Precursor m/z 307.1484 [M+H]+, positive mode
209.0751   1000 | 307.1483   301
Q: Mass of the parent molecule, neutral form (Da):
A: 306.1402
Q: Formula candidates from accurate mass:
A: C14H16F2N6 (+2.2 ppm), C10H21F3N2O5 (+2.8 ppm), C16H22N2O2S (+3.0 ppm), C13H23F5S (-9.6 ppm); 33 CHNOPSFCl formulas within 10 ppm
Q: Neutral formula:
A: C16H22N2O2S
Q: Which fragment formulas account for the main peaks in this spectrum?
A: 209.0751 C10H13N2OS+
Q: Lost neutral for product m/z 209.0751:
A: C6H10O
Q: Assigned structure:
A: C=CC1OCCC1C(=O)Nc1nc2c(s1)CCCC2(C)C
Q: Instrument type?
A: Bruker timsTOF Pro 2
Q: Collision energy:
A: 20 eV
Q: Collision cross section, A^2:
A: 175.3
